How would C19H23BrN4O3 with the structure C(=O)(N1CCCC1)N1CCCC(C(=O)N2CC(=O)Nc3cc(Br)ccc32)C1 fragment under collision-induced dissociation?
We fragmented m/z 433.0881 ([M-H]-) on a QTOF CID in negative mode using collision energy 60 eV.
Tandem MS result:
+++ [above 30% of base peak]: 78.9189 [Br-]; 222.9509 [C8H4BrN2O-]
++ [5-30%]: 139.0879 [C7H11N2O-]; 194.9569 [C7H4BrN2-]; 209.9429 [C7H3BrN2O-]; 210.9514 [C7H4BrN2O-]; 223.9590 [C8H5BrN2O-]; 224.9674 [C8H6BrN2O-]; 375.0814 [C17H20BrN4O-]
+ [below 5%]: 143.0250 [C8H3N2O-]; 145.0410 [C8H5N2O-]; 172.0278 [C9H4N2O2-]; 236.9667 [C9H6BrN2O-]; 362.0156 [C15H13BrN3O3-]; 405.0912 [C18H22BrN4O2-]; 433.0887 [C19H22BrN4O3-]
CCS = 190.7
